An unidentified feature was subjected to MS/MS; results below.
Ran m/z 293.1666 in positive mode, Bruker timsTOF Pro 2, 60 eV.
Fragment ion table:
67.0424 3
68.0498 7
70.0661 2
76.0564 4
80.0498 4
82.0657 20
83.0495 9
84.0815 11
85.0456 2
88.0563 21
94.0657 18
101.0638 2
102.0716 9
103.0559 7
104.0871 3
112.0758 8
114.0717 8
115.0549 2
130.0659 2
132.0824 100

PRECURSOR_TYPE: [M+H]+. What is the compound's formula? C16H21FN2O2. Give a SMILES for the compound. O=C(CN1CC(F)CC1CO)N1CCc2ccccc2C1.
